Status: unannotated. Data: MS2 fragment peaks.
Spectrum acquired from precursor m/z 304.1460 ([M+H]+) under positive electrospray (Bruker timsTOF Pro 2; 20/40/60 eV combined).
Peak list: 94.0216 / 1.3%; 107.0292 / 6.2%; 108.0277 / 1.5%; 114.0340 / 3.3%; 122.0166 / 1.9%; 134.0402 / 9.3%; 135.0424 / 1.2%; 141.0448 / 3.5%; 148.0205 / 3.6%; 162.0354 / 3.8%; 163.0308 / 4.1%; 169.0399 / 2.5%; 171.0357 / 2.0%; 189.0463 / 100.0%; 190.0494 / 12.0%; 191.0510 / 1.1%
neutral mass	303.1383
precursor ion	C16H19FN3O2+
fragments	189.0463 C10H6FN2O+, 162.0354 C9H5FNO+, 148.0205 C8H3FNO+, 134.0402 C8H5FN+, 107.0292 C7H4F+
formula	C16H18FN3O2
rdbe	9
groups	amide; benzene ring; pyrazole; aryl fluoride
smiles	O=C(NCCC1CCOC1)c1c(F)cccc1-n1cccn1
